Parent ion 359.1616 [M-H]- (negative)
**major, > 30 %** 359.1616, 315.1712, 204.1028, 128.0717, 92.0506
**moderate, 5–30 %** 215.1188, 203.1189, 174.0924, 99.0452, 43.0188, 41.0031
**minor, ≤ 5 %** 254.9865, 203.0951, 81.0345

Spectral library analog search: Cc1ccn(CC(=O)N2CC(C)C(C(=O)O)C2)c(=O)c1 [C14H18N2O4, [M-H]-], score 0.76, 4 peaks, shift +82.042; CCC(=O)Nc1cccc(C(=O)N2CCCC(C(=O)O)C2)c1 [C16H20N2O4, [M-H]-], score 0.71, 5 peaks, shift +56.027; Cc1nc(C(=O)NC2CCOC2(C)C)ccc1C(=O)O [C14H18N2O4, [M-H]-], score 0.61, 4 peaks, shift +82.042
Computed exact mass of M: 360.1685
Possible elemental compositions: C19H24N2O5 (+1.0 ppm), C12H30ClN4O4P (-1.2 ppm), C13H30Cl2N4O3 (-1.7 ppm); 34 CHNOPSFCl formulas within 5 ppm
What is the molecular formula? C19H24N2O5
MS2 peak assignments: 315.1712 C18H23N2O3-; 204.1028 C12H14NO2-; 128.0717 C6H10NO2-; 92.0506 C6H6N-; 43.0188 C2H3O-
Inferred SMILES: O=C(O)C1CCN(C(=O)c2ccc(NC(=O)C3CCCOC3)cc2)CC1
Instrument: Orbitrap ID-X, MSn scans merged into one pseudo-MS2
Energy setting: stepped or merged NCE 20/40/45/60
